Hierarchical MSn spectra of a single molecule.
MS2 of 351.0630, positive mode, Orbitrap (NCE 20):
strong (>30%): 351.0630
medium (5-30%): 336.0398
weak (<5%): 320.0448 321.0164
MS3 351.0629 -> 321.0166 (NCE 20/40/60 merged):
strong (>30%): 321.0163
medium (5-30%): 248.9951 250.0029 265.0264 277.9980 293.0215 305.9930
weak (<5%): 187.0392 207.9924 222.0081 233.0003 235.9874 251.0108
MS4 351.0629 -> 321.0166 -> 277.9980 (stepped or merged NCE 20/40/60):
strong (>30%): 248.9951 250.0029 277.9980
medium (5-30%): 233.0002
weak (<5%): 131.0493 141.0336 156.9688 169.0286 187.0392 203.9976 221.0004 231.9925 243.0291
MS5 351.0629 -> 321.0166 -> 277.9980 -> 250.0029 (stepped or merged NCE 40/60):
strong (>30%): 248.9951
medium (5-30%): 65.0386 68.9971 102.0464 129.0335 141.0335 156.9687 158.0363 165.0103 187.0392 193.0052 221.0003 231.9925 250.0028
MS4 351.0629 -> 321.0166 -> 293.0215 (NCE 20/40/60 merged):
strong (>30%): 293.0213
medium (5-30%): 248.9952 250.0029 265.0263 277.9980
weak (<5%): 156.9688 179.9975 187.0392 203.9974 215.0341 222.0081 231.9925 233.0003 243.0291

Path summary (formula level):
C17H16ClO6+ -(C2H6)-> C15H10ClO6+ -(C2H3O)-> C13H7ClO5+ -(CO)-> C12H7ClO4+
C17H16ClO6+ -(C2H6)-> C15H10ClO6+ -(CO)-> C14H10ClO5+
- What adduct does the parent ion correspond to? [M+H]+
- What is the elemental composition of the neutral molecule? C17H15ClO6
- Which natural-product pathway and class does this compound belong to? Polyketides > Aromatic polyketides > Griseofulvins
- Structure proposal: O=C1C=C(C)C2(Oc3c(Cl)c(OC)cc(OC)c3C2=O)C(OC)=C1
- Which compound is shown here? Dehydrogriseofulvin
- Which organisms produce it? Penicillium concentricum
